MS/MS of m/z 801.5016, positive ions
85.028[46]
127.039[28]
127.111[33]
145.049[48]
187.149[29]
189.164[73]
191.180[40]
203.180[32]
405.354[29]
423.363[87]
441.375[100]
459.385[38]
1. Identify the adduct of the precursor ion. [M+H]+
2. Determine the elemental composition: C42H72O14
3. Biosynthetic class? Terpenoids; Triterpenoids
4. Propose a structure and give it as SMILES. CC(CCC(OC1OC(CO)C(O)C(O)C1O)C(C)(C)O)C1CCC2(C)C3CC=C4C(CCC(OC5OC(CO)C(O)C(O)C5O)C4(C)C)C3(C)C(O)CC12C
5. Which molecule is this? Mogroside IIe
6. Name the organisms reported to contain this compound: Siraitia grosvenorii
7. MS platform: Orbitrap ID-X
8. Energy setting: NCE 20%
